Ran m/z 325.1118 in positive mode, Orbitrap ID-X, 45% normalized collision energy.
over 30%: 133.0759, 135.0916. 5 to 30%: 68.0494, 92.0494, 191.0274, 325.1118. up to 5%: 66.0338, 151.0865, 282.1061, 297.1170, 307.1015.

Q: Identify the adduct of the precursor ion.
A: [M+H]+
Q: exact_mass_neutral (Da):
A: 324.1045
Q: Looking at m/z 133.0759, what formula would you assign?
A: C8H9N2+
Q: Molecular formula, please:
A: C17H16N4OS
Q: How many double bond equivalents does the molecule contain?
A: 12
Q: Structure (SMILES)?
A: Cc1cc(C(=O)Nc2nc3c(C)cccc3s2)nc(C2CC2)n1
Q: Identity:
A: 2-cyclopropyl-6-methyl-N-(4-methyl-1,3-benzothiazol-2-yl)pyrimidine-4-carboxamide
